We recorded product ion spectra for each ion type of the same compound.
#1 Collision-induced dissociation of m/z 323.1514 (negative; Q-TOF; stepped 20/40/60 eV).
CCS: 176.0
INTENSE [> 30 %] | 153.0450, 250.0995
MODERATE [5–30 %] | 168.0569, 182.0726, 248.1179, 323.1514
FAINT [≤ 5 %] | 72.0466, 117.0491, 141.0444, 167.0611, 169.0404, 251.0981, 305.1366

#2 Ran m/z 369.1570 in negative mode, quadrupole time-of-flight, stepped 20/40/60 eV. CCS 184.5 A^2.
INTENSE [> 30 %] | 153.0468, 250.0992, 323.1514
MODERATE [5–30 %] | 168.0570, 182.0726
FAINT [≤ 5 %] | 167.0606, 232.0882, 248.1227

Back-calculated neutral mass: 324.1587 from 323.1514 as [M-H]-; 324.1588 from 369.1570 as [M+HCOO]-.
FORMULA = C18H20N4O2
FRAGMENTS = from the [M+HCOO]- precursor, 323.1514 C18H19N4O2-, 250.0992 C15H12N3O-, 182.0726 C11H8N3-, 168.0570 C10H6N3-, 153.0468 C10H5N2-
SMILES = CNC(=O)CC1(O)CCCN(c2c(C#N)cnc3ccccc23)C1
